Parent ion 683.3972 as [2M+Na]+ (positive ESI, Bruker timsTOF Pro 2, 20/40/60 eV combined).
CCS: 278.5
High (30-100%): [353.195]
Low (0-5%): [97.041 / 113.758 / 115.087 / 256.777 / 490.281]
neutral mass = 330.2056
formula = C18H26N4O2
precursor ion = C36H52N8NaO4+
fragments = 353.195 C18H26N4NaO2+
smiles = O=C(c1ccnc(OC2CCC2)c1)N1CCC(N2CCNCC2)C1
name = 1-[1-(2-cyclobutoxypyridine-4-carbonyl)pyrrolidin-3-yl]piperazine
